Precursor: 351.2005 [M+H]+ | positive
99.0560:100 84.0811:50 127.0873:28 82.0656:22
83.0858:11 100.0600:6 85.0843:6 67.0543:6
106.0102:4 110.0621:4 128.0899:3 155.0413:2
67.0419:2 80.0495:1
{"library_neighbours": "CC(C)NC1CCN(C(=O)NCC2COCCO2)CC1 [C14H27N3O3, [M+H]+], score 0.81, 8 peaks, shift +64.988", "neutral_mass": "350.1930", "candidate_formulas": "C15H25F3N4O2 (+0.8 ppm), C10H26ClF3N8 (+3.2 ppm), C12H26N6O6 (+5.3 ppm); 35 CHNOPSFCl formulas within 10 ppm", "formula": "C15H25F3N4O2", "precursor_ion": "C15H26F3N4O2+", "groups": "urea; piperidine; trifluoromethyl", "smiles": "O=C(NC1CCCCC1)NC1CCN(C(=O)NCC(F)(F)F)CC1", "name": "4-[(cyclohexylcarbamoyl)amino]-N-(2,2,2-trifluoroethyl)piperidine-1-carboxamide", "instrument": "Bruker timsTOF Pro 2", "collision_energy": "60 eV", "ccs": "178.6"}
